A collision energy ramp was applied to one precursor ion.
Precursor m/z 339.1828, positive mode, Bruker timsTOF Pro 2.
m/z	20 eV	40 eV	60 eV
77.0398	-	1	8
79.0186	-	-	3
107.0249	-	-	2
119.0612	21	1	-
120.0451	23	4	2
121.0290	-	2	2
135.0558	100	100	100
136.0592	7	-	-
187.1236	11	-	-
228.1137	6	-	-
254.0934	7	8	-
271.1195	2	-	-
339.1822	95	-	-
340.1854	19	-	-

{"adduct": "[M+H]+", "fragments": "187.1236 C12H15N2+, 135.0558 C7H7N2O+, 120.0451 C7H6NO+, 119.0612 C7H7N2+", "formula": "C19H22N4O2", "smiles": "O=C(NC1CCCC1)c1ccc(NC(=O)c2cc3n(n2)CCC3)cc1"}
